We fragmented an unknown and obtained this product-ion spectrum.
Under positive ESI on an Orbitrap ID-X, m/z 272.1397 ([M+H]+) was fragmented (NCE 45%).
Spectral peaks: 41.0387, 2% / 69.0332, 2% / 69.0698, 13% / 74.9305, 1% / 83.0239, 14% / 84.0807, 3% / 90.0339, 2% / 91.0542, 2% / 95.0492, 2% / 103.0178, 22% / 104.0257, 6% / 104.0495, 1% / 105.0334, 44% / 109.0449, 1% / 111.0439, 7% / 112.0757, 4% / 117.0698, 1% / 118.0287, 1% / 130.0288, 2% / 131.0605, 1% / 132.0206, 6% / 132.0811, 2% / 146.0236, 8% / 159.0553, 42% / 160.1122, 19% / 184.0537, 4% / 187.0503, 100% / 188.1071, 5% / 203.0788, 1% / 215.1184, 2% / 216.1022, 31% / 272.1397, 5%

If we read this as [M+H]+, the neutral should be 272.1397 - 1.0073 = 271.1324 Da.
5 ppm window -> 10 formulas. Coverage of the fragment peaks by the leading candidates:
C7H19ClFN7O +0.2 ppm, 51%
C8H17N9S -1.3 ppm, 16%
C15H17N3O2 +1.3 ppm, 98%
C12H18FN3O3 -2.9 ppm, 38%
C13H22NO3P -4.8 ppm, 31%
Preferred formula C15H17N3O2 -- +1.3 ppm, RDBE 9, strongest fragment support.
Taking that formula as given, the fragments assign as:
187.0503 C10H7N2O2+, loss of piperidine (C5H11N)
160.1122 C11H14N+, loss of C4H4N2O2
159.0553 C9H7N2O+, loss of C6H11NO
105.0334 C7H5O+, loss of C8H13N3O; benzoyl
103.0178 C7H3O+, loss of C8H15N3O
Suggested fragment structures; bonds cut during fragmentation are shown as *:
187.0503 *C(=O)c1ccc(-c2nc(C)no2)cc1
159.0553 *c1ccc(-c2nc(C)no2)cc1
105.0334 *C(=O)c1ccc(*)cc1
103.0178 *C(=O)c1ccc(*)cc1
The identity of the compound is Cc1noc(-c2ccc(C(=O)N3CCCCC3)cc2)n1, formula C15H17N3O2.
